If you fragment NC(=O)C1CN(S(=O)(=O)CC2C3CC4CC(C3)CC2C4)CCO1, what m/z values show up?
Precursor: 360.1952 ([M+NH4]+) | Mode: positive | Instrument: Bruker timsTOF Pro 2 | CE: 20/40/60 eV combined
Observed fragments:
strong (>30%): 149.1324 [C11H17+] 343.1692 [C16H27N2O4S+]
medium (5-30%): 79.0556 [C6H7+] 81.0699 [C6H9+] 85.0533 [C4H7NO+] 86.0603 [C4H8NO+] 91.0558 93.0706 [C7H9+] 107.0863 [C8H11+] 131.0812 [C5H11N2O2+] 298.1472 [C15H24NO3S+]
weak (<5%): 121.1021 [C9H13+]
CCS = 272.6
